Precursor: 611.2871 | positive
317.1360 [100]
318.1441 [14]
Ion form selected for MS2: [2M+Na]+. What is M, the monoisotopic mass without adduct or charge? 294.1481. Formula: C17H18N4O. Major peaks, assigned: 317.1360 C17H18N4NaO+. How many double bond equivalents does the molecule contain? 11. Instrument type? Bruker timsTOF Pro 2. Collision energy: stepped 20/40/60 eV. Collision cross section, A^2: 240.9.
